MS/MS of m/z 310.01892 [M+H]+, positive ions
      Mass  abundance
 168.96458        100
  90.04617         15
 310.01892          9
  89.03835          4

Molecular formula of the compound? C12H12BrN3O2. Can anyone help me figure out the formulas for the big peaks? 168.96458 C7H6Br+, 90.04617 C7H6+, 89.03835 C7H5+. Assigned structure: CCOC(=O)c1cn(Cc2ccc(Br)cc2)nn1. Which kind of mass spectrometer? Orbitrap ID-X. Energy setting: merged NCE 15/20/60.
